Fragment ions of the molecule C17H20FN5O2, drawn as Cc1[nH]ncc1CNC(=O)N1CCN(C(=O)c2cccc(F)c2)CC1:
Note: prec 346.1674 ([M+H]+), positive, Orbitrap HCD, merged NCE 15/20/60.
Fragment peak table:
54.0339 = 0.02 / 66.0339 = 0.04 / 68.0496 = 0.05 / 83.0604 = 0.12 / 95.0604 = 1.00 / 123.0245 = 0.11 / 264.1154 = 0.03
